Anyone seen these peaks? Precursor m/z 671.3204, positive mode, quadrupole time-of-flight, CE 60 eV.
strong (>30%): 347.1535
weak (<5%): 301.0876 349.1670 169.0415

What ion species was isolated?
[2M+Na]+
Neutral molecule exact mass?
324.1649
What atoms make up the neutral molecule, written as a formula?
C17H22F2N2O2
